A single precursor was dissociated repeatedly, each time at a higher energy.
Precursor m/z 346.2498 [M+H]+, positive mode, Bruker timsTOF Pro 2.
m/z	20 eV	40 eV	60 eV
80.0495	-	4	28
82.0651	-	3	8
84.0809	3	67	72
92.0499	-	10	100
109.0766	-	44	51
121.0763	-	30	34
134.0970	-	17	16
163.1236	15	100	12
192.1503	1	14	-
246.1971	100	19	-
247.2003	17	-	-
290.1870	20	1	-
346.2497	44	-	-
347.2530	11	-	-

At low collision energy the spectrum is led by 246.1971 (C15H24N3+); at high energy, 92.0499 (C6H6N+) takes over.
Fragments	290.1870 C16H24N3O2+, 246.1971 C15H24N3+, 192.1503 C11H18N3+, 163.1236 C10H15N2+, 134.0970 C9H12N+, 121.0763 C7H9N2+, 109.0766 C6H9N2+, 92.0499 C6H6N+
Formula	C20H31N3O2
Smiles	CC(C)(C)OC(=O)N1CCC(N(Cc2ccccn2)CC2CC2)CC1
